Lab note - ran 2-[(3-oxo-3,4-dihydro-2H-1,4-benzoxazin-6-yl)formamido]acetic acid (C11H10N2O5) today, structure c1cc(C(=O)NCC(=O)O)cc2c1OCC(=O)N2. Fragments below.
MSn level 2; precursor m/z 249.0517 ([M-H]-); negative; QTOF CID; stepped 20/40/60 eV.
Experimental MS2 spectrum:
148.0404, 100%
205.0615, 46%
106.0298, 32%
249.0513, 26%
163.0513, 16%
177.0680, 4%
203.0474, 4%
136.0406, 3%
108.0449, 3%
120.0451, 3%
CCS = 160.7
